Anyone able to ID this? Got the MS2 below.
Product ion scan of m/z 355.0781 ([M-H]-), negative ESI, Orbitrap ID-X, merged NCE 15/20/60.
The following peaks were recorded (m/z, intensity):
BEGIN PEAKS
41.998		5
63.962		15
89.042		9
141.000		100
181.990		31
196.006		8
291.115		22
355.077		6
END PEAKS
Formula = C15H20N2O4S2
Smiles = CC(C)(C)SCCNC(=O)CN1C(=O)c2ccccc2S1(=O)=O
